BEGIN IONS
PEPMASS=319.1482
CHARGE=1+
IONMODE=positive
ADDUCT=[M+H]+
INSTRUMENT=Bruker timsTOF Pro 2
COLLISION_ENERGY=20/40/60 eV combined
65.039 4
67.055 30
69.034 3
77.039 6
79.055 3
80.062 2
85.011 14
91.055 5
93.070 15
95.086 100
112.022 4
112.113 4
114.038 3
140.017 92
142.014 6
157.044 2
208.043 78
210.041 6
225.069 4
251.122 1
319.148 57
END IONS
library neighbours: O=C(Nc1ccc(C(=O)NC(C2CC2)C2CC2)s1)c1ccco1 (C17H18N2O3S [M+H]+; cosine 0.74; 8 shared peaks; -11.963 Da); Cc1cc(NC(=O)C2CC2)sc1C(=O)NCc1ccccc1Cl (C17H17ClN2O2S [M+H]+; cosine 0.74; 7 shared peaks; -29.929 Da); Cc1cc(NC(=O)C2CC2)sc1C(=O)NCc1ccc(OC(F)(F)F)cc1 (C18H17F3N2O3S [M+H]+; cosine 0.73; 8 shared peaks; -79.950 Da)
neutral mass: 318.1402
formula: C17H22N2O2S
smiles: s1c(NC(=O)C2CC2)cc(C)c1C(=O)NC(C1CC1)C1CC1
